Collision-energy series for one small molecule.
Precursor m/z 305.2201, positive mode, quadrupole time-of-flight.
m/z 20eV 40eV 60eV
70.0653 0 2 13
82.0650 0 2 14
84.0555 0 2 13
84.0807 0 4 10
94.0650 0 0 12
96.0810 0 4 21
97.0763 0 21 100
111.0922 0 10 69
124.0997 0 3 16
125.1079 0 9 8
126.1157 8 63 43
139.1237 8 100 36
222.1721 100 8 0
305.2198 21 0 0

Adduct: [M+H]+
Q: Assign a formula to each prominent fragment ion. 222.1721 C11H20N5+; 139.1237 C8H15N2+; 126.1157 C7H14N2+; 124.0997 C7H12N2+; 111.0922 C6H11N2+; 96.0810 C6H10N+; 94.0650 C6H8N+; 84.0555 C3H6N3+
Neutral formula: C14H24N8
Structure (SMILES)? n1cnc(CN2CC(C)N(Cc3ncnn3C)C(C)C2)n1C
Name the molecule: 2,6-dimethyl-1,4-bis[(1-methyl-1H-1,2,4-triazol-5-yl)methyl]piperazine
